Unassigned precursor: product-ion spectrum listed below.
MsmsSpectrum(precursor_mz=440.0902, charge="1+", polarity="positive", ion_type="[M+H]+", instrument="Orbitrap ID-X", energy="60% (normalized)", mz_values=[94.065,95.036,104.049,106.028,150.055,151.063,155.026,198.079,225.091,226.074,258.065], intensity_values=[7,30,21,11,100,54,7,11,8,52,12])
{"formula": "C21H17N3O6S", "smiles": "CN1C(=O)c2cc(S(=O)(=O)Nc3ccc4c(c3)OCCO4)ccc2Oc2cccnc21"}
